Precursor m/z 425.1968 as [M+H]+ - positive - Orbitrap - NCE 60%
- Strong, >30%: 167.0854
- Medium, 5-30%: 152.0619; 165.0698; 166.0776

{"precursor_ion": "C26H25N4O2+", "fragments": "167.0854 C13H11+, 166.0776 C13H10+, 165.0698 C13H9+", "formula": "C26H24N4O2", "smiles": "O=C(c1n[nH]c(=O)c2ccccc12)N1CCN(C(c2ccccc2)c2ccccc2)CC1"}
